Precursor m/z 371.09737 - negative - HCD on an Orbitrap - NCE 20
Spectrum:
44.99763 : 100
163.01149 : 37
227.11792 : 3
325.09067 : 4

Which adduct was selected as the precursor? [M+HCOO]-. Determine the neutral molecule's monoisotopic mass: 326.0991. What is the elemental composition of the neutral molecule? C14H13F3N4O2. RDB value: 9. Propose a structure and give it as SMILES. O=C(Cc1cccnc1)NCCn1nc(C(F)(F)F)ccc1=O.
